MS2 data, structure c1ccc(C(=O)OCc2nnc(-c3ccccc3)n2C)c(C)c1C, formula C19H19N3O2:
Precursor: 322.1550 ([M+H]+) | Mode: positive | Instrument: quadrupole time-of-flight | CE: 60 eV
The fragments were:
# Product m/z,RA
77.039,21
79.055,13
103.055,15
104.052,10
105.071,51
118.066,74
133.066,13
172.088,100
